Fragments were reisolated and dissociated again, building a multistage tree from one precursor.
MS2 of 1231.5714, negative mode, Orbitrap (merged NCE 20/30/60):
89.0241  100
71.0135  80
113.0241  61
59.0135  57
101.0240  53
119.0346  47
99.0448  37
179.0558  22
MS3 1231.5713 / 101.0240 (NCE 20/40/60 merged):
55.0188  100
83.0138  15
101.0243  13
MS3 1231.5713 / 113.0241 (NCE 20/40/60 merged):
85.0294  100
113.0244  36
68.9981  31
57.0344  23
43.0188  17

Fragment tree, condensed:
C59H91O27-, minus C55H86O24 gives C4H5O3-
C59H91O27-, minus C54H86O24 gives C5H5O3-
1. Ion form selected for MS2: [M-H]-
2. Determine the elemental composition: C59H92O27
3. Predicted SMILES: CC=C(C)C(=O)OC1C(OC(C)=O)C2(CO)C(CC1(C)C)C1=CCC3C4(C)CCC(OC5OC(C(=O)O)C(O)C(OC6OCC(O)C(OC7OCC(O)C(O)C7O)C6O)C5OC5OC(CO)C(O)C(O)C5O)C(C)(C)C4CCC3(C)C1(C)C(O)C2O
